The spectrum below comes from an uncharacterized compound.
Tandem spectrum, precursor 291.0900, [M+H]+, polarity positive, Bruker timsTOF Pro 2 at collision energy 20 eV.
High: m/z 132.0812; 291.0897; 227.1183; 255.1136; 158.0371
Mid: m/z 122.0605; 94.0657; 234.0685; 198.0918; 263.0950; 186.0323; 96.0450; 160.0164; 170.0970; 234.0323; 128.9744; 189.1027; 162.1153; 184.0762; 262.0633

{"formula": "C15H15ClN2O2", "groups": "amide, tertiary amine, benzene ring, furan, aryl chloride", "smiles": "CN1CCN(C(=O)c2ccc(Cl)o2)c2ccccc2C1"}
